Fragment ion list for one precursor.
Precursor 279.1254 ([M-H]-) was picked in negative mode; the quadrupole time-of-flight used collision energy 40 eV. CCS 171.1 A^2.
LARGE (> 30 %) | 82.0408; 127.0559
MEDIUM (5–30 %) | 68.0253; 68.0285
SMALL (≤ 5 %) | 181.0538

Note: [M-H]- assumed; M = 279.1254 + 1.0073 = 280.1327 Da.
Formula: C16H16N4O, +0.9 ppm, RDBE 11 (one of 20 candidates at 10 ppm).
Top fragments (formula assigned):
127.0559 C10H7-, loss of C6H8N4O
82.0408 C3H4N3-, loss of C13H11NO
68.0285 C4H4O-, loss of C12H11N4
68.0253 C2H2N3-, loss of C14H13NO
Cleaved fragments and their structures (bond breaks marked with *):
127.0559 *c1ccc2ccccc2c1
82.0408 *Cn1cncn1
68.0253 *n1cncn1
Answer: C16H16N4O, CC(NC(=O)Cn1cncn1)c1ccc2ccccc2c1
No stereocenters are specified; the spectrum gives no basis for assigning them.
